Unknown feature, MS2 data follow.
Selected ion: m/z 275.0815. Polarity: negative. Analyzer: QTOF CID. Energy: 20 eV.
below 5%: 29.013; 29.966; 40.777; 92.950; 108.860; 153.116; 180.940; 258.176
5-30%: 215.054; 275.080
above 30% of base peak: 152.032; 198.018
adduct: [M-H]-
neutral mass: 276.0886
precursor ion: C12H11F4N2O-
fragments: 215.054 C10H8F3NO-, 198.018 C9H3F3NO-, 152.032 C8H4F2N-
formula: C12H12F4N2O
rdbe: 6
groups: urea, benzene ring, trifluoromethyl, aryl fluoride
smiles: C=CCNC(=O)NC(c1ccc(F)cc1)C(F)(F)F
